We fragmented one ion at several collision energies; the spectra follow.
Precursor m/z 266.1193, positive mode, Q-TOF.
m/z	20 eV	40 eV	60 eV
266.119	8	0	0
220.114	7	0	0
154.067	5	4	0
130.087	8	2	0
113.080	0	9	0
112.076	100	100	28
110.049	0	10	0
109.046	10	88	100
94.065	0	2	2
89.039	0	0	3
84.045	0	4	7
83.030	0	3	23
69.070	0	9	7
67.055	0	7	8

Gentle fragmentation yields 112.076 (C6H10NO+) as the main ion, while stronger fragmentation makes 109.046 (C7H6F+) the main ion.
{"adduct": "[M+H]+", "fragments": "112.076 C6H10NO+, 109.046 C7H6F+", "formula": "C14H16FNO3", "smiles": "O=C(Cc1ccccc1F)NC1CCC(C(=O)O)C1"}
